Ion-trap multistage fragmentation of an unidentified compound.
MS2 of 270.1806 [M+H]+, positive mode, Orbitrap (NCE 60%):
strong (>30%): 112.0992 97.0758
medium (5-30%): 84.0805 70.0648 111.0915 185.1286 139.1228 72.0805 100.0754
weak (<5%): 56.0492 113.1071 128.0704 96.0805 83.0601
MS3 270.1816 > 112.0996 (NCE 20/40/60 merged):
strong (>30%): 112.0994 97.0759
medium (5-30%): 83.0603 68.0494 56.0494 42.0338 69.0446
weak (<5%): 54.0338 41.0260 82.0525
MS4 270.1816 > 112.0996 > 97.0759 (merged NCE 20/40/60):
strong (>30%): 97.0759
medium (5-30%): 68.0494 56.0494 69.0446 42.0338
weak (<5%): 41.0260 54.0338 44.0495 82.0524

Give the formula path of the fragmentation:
C13H24N3O3+ -(C7H12NO3)-> C6H12N2+ -(CH3)-> C5H9N2+
FORMULA: C13H23N3O3
SMILES: CC(C(=O)O)N1CCN(C(C)C(=O)NC2CC2)CC1
NAME: 2-{4-[1-(cyclopropylcarbamoyl)ethyl]piperazin-1-yl}propanoic acid
